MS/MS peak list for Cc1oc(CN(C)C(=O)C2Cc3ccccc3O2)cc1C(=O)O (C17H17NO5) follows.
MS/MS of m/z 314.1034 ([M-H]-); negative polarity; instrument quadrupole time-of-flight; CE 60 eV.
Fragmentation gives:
strong (>30%): 149.0474 131.0502 119.0492 117.0356 89.0380
